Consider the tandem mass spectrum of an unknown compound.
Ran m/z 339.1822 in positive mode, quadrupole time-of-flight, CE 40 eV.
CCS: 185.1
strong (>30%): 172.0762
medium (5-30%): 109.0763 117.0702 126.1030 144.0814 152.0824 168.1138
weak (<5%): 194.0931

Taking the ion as [M+H]+, the neutral mass is 339.1822 - 1.0073 = 338.1749 Da.
Mass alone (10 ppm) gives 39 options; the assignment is C19H22N4O2, error +1.9 ppm, RDBE 11.
Key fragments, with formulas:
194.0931 C9H12N3O2+, loss of C10H11N
172.0762 C11H10NO+, loss of C8H13N3O
168.1138 C8H14N3O+, loss of C11H9NO
152.0824 C7H10N3O+, loss of C12H13NO
144.0814 C10H10N+, loss of C9H13N3O2
126.1030 C6H12N3+, loss of C13H11NO2
109.0763 C6H9N2+, loss of C13H14N2O2
For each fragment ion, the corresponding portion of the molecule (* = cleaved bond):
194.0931 *C(=O)N1CCCC(c2noc(C)n2)C1
172.0762 *C(=O)c1cc2c(C)cc(C)cc2[nH]1
168.1138 *N1CCCC(c2noc(C)n2)C1
152.0824 *c1nc(C2CCCN(*)C2)no1
The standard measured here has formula C19H22N4O2 and structure C1CCN(C(=O)c2cc3c(C)cc(C)cc3[nH]2)CC1c1noc(C)n1.
